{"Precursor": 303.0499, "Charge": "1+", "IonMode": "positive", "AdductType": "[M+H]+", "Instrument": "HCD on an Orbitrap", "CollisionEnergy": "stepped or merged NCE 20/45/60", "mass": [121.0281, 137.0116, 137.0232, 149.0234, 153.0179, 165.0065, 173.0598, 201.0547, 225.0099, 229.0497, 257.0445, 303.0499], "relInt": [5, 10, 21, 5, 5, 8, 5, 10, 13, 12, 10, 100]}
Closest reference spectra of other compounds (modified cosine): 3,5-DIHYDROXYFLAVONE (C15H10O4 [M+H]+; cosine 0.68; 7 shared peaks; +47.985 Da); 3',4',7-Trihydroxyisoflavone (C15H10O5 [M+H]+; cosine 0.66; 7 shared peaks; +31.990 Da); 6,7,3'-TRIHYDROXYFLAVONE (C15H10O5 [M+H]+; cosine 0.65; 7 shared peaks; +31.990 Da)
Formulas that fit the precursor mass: C15H10O7 (-0.1 ppm), C11H6F4N4O2 (-0.2 ppm), C9H17ClFN2O2PS (+1.8 ppm), C10H11ClN4O5 (+2.7 ppm), C16H11FO3S (+4.4 ppm); 37 CHNOPSFCl formulas within 5 ppm
Provide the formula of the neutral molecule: C15H10O7
Which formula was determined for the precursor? C15H11O7+
Molecule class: Flavones
Detected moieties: phenol, benzene ring
Assigned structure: O=c1c(O)c(-c2cc(O)c(O)c(O)c2)oc2cc(O)ccc12
Title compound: Robinetin
Organism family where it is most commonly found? Fabaceae
